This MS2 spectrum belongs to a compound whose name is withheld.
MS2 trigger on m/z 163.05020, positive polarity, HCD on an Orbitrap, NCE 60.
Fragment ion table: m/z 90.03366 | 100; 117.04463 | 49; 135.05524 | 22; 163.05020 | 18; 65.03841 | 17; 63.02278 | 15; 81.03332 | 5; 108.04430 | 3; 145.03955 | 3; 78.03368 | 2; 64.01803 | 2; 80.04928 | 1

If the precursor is [M+H]+, then M = 163.05020 - 1.0073 = 162.0429 Da.
Only C8H6N2O2 satisfies the 5 ppm criterion, deviating by 0.0 ppm (RDBE 7).
Interpretation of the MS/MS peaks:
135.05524 C7H7N2O+, loss of carbon monoxide (CO)
117.04463 C7H5N2+, loss of formic acid (or H2O + CO) (CH2O2)
Fragments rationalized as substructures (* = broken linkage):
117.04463 *c1cn2ccccc2n1
So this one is Imidazo[1,2-a]pyridine-2-carboxylic acid, C8H6N2O2, with SMILES O=C(O)c1cn2ccccc2n1.
